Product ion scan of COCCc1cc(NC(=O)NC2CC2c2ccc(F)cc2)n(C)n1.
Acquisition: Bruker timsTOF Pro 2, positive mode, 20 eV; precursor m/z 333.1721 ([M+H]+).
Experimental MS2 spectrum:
333.1726 : 100 <C17H22FN4O2+>
301.1467 : 14 <C16H18FN4O+>
182.0931 : 89 <C8H12N3O2+>
156.1139 : 14 <C7H14N3O+>
152.0876 : 2 <C9H11FN+>
150.0672 : 30
124.0880 : 10
